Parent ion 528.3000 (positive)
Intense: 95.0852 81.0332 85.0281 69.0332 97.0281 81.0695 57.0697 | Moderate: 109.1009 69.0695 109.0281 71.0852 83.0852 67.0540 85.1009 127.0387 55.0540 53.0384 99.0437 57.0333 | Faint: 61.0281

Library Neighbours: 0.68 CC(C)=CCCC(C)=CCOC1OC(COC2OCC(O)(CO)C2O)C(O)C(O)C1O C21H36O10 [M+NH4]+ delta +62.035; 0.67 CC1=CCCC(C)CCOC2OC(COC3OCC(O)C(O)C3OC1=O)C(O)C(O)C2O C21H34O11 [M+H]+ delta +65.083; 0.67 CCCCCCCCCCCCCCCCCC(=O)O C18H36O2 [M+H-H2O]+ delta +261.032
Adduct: [M+NH4]+
Formula: C23H42O12
Fragments: 95.0852 C7H11+; 85.0281 C4H5O2+; 81.0332 C5H5O+
Class: Lipids and lipid-like molecules / Saccharolipids
Smiles: CC(C)CCCCCCCC(=O)OCC1OC(OC2OC(CO)C(O)C(O)C2O)C(O)C(O)C1O
Instrument: Orbitrap ID-X
Collision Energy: NCE 60%
